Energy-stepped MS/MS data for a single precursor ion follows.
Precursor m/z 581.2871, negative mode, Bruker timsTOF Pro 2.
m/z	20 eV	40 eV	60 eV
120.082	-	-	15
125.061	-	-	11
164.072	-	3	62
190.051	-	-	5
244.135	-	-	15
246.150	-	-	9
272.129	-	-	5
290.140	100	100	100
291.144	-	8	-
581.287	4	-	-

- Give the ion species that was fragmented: [2M-H]-
- Neutral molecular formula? C16H21NO4
- SMILES: O=C(O)CCc1cccc(NC(=O)CC2CCCCO2)c1
- What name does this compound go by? 3-{3-[2-(oxan-2-yl)acetamido]phenyl}propanoic acid
